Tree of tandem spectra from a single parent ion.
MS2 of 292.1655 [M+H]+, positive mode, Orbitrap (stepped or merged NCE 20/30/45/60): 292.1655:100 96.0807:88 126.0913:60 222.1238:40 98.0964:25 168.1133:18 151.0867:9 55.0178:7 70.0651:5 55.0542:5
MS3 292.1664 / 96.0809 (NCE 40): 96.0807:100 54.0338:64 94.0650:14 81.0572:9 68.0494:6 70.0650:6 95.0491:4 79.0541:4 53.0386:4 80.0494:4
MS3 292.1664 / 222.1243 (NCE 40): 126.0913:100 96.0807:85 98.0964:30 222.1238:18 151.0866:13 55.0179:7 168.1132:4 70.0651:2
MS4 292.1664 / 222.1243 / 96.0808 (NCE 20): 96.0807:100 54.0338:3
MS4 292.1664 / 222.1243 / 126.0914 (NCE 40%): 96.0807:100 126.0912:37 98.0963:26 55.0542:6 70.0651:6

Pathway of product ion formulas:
C15H22N3O3+, minus C9H12N2O3 gives C6H10N+
C15H22N3O3+, minus C4H6O gives C11H16N3O2+, minus C5H6N2O2 gives C6H10N+
C15H22N3O3+, minus C4H6O gives C11H16N3O2+, minus C4H4N2O gives C7H12NO+
1. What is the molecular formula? C15H21N3O3
2. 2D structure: C1CC2COC(c3noc(C4CC45CCOC5)n3)CN2C1
